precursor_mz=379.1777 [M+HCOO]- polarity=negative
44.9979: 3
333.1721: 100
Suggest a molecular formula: C20H22N4O
Compound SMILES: c1c[nH]c(CC2CCN(C(=O)c3ccc(-c4ccccc4)[nH]3)CC2)n1
Name: 4-[(1H-imidazol-2-yl)methyl]-1-(5-phenyl-1H-pyrrole-2-carbonyl)piperidine
Instrument: Orbitrap ID-X
CE: NCE 20%
